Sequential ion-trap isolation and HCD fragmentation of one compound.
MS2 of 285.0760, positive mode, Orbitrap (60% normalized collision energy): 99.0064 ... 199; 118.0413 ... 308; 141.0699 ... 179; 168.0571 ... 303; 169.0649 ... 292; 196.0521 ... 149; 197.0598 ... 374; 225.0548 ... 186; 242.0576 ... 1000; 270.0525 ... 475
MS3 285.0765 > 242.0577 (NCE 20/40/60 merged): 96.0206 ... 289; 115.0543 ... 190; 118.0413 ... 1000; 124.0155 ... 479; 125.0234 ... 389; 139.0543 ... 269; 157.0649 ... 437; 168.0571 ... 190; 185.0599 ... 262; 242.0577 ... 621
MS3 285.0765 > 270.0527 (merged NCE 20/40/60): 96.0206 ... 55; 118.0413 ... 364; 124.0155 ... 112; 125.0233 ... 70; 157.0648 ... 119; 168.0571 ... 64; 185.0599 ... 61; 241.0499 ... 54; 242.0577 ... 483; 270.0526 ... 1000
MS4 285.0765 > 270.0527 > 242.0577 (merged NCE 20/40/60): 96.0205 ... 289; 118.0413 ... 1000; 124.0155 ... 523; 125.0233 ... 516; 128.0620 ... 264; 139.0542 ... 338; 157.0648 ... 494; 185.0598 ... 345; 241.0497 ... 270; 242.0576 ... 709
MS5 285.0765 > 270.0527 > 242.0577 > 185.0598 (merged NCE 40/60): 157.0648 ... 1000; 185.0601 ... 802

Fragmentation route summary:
C16H13O5+ -(C2H3O)-> C14H10O4+
C16H13O5+ -(CH3)-> C15H10O5+ -(CO)-> C14H10O4+
{"adduct": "[M+H]+", "formula": "C16H12O5", "class": "Isoflav-2-enes", "smiles": "COc1cc2c(=O)c(-c3ccc(O)cc3)coc2cc1O", "name": "Glycitein", "reported_from": "Pueraria montana, Glycine max, Trifolium pratense"}
